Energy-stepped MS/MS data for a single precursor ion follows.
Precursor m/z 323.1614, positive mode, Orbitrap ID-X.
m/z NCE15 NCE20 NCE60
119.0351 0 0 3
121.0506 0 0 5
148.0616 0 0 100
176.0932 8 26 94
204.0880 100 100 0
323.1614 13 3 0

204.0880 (C9H10N5O+) rules the low-energy spectrum, and 148.0616 (C6H6N5+) rules the high-energy one.
State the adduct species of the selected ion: [M+H]+. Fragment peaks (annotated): 204.0880 C9H10N5O+, 176.0932 C8H10N5+, 148.0616 C6H6N5+. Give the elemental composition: C17H18N6O. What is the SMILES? CCn1cnc2c(NCC(=O)N3CCc4ccccc43)ncnc21.
